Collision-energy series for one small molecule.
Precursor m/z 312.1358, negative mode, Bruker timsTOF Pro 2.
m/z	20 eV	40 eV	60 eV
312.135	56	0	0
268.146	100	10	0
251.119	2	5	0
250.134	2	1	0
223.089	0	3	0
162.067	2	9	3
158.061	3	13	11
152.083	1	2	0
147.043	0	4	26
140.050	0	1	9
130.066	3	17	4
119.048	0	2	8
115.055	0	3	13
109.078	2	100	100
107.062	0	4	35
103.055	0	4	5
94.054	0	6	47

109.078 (C6H9N2-) becomes the base peak at high energy, while 268.146 (C16H18N3O-) holds that role at low energy.
Q: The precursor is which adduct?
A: [M-H]-
Q: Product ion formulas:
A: 268.146 C16H18N3O-, 158.061 C10H8NO-, 147.043 C9H7O2-, 130.066 C9H8N-, 115.055 C9H7-, 109.078 C6H9N2-, 107.062 C6H7N2-, 94.054 C5H6N2-
Q: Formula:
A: C17H19N3O3
Q: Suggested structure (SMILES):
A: Cc1nn(C)c(C)c1C(=O)N1Cc2ccccc2CC1C(=O)O
Q: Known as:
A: 2-(1,3,5-trimethyl-1H-pyrazole-4-carbonyl)-1,2,3,4-tetrahydroisoquinoline-3-carboxylic acid
